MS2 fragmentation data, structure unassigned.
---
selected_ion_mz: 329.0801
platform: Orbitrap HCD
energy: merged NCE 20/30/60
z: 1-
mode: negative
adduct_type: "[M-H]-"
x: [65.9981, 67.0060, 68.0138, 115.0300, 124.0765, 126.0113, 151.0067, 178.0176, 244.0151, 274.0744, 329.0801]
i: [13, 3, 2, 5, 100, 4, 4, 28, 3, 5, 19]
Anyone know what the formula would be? C16H15ClN4O2
Substructure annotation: ketone, aniline nitrogen, nitrile, benzene ring, aryl chloride
Known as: ESI-09
Enter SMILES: c1c(Cl)cccc1NN=C(C#N)C(=O)c1cc(C(C)(C)C)on1
